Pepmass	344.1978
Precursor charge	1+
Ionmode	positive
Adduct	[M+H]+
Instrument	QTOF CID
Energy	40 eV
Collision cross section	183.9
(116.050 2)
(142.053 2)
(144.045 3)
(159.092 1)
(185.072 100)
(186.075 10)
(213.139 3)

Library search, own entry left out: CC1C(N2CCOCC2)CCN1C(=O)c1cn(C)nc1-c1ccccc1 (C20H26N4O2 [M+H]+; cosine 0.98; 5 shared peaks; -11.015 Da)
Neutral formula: C19H25N3O3
Proposed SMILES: COCC1CN(C(=O)c2cn(C)nc2-c2ccccc2)CC(C)(C)O1
